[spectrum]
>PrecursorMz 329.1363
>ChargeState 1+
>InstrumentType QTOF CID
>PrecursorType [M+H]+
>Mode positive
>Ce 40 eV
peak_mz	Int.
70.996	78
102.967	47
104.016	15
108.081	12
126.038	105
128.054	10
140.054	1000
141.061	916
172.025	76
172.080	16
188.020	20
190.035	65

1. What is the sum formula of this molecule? C15H24N2O2S2
2. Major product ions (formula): 190.035 C7H12NOS2+, 172.025 C7H10NS2+, 141.061 C7H11NS+, 140.054 C7H10NS+, 126.038 C6H8NS+, 70.996 C3H3S+
3. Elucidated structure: CC(C)c1nc(CS(=O)C(C)C(=O)NC2CCCC2)cs1
